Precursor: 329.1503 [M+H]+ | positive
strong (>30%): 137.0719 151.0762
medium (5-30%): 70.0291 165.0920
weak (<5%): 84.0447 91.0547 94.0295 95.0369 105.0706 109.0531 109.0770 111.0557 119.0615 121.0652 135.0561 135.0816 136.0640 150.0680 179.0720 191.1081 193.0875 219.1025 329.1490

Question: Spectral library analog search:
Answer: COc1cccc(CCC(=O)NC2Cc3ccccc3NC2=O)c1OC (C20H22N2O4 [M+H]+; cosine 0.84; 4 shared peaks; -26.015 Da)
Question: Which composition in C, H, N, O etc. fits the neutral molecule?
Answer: C18H20N2O4
Question: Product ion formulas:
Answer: 165.0920 C10H13O2+; 151.0762 C9H11O2+; 137.0719 C7H9N2O+; 136.0640 C7H8N2O+; 70.0291 C3H4NO+
Question: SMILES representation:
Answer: c1cc2c(cn1)N(C(=O)CCc1cc(OC)cc(OC)c1)CCO2
Question: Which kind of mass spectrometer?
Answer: Bruker timsTOF Pro 2
Question: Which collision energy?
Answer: 40 eV
Question: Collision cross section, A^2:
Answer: 173.4
